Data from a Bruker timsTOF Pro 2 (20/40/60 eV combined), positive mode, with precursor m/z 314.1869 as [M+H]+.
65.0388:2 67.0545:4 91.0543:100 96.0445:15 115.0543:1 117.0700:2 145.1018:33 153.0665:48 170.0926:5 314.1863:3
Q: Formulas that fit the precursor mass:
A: C9H25FN7O2P (+1.6 ppm), C18H23N3O2 (+1.9 ppm), C17H28ClNO2 (-3.9 ppm), C10H27N5O4S (+4.0 ppm), C12H25F2N3O4 (-5.4 ppm); 26 CHNOPSFCl formulas within 10 ppm
Q: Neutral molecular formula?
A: C18H23N3O2
Q: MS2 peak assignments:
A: 170.0926 C7H12N3O2+, 153.0665 C7H9N2O2+, 145.1018 C11H13+, 91.0543 C7H7+, 67.0545 C5H7+
Q: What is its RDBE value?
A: 9
Q: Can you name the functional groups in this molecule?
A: secondary amine; benzene ring; pyrimidine
Q: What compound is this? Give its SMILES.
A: Cn1cc(CNC(c2ccccc2)C2CCC2)c(=O)n(C)c1=O
